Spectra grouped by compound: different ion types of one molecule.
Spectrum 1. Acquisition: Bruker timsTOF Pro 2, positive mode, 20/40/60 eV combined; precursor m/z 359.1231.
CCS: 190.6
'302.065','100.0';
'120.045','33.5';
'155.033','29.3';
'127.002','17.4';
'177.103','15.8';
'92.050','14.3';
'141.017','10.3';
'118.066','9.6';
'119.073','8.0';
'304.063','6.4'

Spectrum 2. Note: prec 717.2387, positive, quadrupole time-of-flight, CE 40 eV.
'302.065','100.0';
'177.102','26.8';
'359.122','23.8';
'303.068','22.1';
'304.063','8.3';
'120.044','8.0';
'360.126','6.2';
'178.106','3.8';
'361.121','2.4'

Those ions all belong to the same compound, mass 358.1158 from 359.1231 as [M+H]+, 358.1157 from 717.2387 as [2M+H]+.
FORMULA: C19H19FN2O2S
FRAGMENTS: from the [M+H]+ precursor, 302.065 C16H13FNO2S+, 177.103 C10H13N2O+, 155.033 C8H8FS+, 127.002 C6H4FS+, 120.045 C7H6NO+
SMILES: O=C(CCSc1ccccc1F)Nc1cccc(C(=O)NC2CC2)c1
